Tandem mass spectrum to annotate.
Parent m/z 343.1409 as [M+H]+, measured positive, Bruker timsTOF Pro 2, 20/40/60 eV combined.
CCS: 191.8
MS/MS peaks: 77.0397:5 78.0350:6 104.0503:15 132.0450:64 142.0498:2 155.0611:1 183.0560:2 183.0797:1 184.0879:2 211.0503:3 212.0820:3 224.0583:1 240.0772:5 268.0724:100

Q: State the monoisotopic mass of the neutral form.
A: 342.1328
Q: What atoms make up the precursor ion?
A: C17H19N4O4+
Q: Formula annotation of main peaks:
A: 268.0724 C14H10N3O3+; 240.0772 C13H10N3O2+; 132.0450 C8H6NO+; 104.0503 C7H6N+; 77.0397 C6H5+
Q: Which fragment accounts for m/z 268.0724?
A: C14H10N3O3+
Q: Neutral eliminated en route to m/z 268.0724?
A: C3H9NO
Q: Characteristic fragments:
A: 77.0397 = phenyl
Q: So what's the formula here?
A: C17H18N4O4
Q: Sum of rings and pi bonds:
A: 11
Q: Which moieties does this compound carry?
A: amide, alcohol, aniline nitrogen, benzene ring, furan
Q: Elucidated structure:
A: O=C(NCCCO)c1ccc(NCc2nc(-c3ccoc3)no2)cc1
